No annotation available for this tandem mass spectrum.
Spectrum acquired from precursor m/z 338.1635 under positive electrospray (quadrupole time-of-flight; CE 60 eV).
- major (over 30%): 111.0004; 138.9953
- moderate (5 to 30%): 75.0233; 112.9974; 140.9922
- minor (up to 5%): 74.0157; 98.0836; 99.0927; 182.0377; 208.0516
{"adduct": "[M+H]+", "formula": "C17H24ClN3O2", "smiles": "c1(Cl)cccc(C(=O)N2CCN(CC(=O)NC(C)CC)CC2)c1"}
